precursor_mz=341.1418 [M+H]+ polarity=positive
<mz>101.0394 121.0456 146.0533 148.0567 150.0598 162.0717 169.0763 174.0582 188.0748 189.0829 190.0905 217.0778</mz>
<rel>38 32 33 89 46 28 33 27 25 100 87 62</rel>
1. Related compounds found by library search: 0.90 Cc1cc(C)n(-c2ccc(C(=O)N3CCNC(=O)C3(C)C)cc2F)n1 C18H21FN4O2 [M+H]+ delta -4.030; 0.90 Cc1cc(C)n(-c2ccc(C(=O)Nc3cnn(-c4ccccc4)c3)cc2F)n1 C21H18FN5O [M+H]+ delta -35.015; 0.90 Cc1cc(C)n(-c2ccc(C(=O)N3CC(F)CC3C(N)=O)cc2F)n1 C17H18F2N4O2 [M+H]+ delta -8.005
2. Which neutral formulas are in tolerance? C17H24O5S (+0.2 ppm), C9H19F2N8O2P (+2.5 ppm), C18H17FN4O2 (+2.9 ppm), C18H26ClO2P (-4.0 ppm), C15H21ClF4N2 (+4.7 ppm); 59 CHNOPSFCl formulas within 10 ppm
3. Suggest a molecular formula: C18H17FN4O2
4. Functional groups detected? amide; methoxy; benzene ring; pyridine; pyrazole; aryl fluoride
5. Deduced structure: COc1ccncc1NC(=O)c1ccc(-n2nc(C)cc2C)c(F)c1
6. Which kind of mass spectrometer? Bruker timsTOF Pro 2
7. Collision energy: 60 eV
8. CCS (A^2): 192.0
